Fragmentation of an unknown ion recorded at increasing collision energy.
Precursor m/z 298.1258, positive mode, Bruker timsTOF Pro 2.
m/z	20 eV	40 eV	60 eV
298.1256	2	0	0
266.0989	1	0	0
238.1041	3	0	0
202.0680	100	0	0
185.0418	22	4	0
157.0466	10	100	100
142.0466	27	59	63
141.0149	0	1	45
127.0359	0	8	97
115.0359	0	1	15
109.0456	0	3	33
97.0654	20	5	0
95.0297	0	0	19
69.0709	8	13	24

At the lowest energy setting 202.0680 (C9H10F2NO2+) is the base peak; at the highest, 157.0466 (C8H7F2O+) is.
ADDUCT: [M+H]+
FRAGMENTS: 202.0680 C9H10F2NO2+; 185.0418 C9H7F2O2+; 157.0466 C8H7F2O+; 142.0466 C7H6F2N+; 141.0149 C7H3F2O+; 127.0359 C7H5F2+; 115.0359 C6H5F2+; 97.0654 C6H9O+
FORMULA: C15H17F2NO3
SMILES: c1(F)ccc(F)c(C(NC(=O)C2CCCC2)C(=O)OC)c1
